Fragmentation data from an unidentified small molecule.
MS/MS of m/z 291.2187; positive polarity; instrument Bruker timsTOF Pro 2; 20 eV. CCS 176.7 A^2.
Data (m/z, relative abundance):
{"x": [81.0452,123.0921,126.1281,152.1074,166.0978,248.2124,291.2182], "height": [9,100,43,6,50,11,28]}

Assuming [M+H]+, what neutral mass results? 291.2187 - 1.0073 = 290.2114 Da.
The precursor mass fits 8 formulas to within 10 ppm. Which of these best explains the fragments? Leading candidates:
C13H27FN4O2 -1.3 ppm, 20%
C16H26N4O +2.6 ppm, 100%
C14H31N2O2P -3.1 ppm, 20%
C9H23FN10 +7.9 ppm, 70%
Formula C16H26N4O matches the most product ion signal (+2.6 ppm, 6 rings plus double bonds).
Main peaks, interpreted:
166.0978 C8H12N3O+, loss of C8H15N
152.1074 C9H14NO+, loss of C7H13N3
126.1281 C8H16N+, loss of C8H11N3O
123.0921 C7H11N2+, loss of C9H16N2O
81.0452 C4H5N2+, loss of C12H22N2O
Rough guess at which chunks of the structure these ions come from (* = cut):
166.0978 *C(=O)NCc1ccn(C(C)C)n1
152.1074 *C(=O)N1CCC(CC2CC2)C1
126.1281 *N1CCC(CC2CC2)C1
123.0921 *Cc1ccn(C(C)C)n1
The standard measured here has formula C16H26N4O and structure CC(C)n1ccc(CNC(=O)N2CCC(CC3CC3)C2)n1.
Note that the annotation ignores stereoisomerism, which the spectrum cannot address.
